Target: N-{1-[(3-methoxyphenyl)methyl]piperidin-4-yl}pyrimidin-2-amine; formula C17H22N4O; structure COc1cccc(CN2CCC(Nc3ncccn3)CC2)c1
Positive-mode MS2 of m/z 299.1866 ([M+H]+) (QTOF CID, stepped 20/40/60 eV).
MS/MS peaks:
299.187[36] = C17H23N4O+
204.139[54] = C13H18NO+
121.065[100] = C8H9O+
106.042[3] = C5H4N3+
91.054[28] = C7H7+
78.046[6] = C6H6+
77.039[8] = C6H5+
